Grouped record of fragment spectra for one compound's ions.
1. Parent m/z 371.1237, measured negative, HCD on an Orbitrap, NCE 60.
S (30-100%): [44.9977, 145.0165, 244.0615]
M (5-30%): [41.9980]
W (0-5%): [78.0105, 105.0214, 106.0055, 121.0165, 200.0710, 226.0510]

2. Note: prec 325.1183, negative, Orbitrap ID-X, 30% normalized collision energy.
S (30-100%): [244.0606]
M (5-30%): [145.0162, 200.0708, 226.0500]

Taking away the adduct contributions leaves 326.1255 from 371.1237 as [M+HCOO]-; 326.1256 from 325.1183 as [M-H]-.
FORMULA	C18H18N2O4
FRAGMENTS	from the [M+HCOO]- precursor, 226.0510 C13H8NO3-; 200.0710 C12H10NO2-; 145.0165 C8H3NO2-; 121.0165 C6H3NO2-; 41.9980 CNO-
SMILES	CC(C)CNC(=O)c1ccc2c(c1)C(=O)N(Cc1ccco1)C2=O
